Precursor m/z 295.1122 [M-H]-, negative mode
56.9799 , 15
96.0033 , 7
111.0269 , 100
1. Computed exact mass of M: 296.1195
2. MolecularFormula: C14H20N2O3S
3. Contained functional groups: carboxylic acid, amide, tertiary amine, thiophene
4. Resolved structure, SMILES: CCc1ccc(C(=O)N2CCCN(CC(=O)O)CC2)s1
5. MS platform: Orbitrap ID-X
6. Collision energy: 60% (normalized)
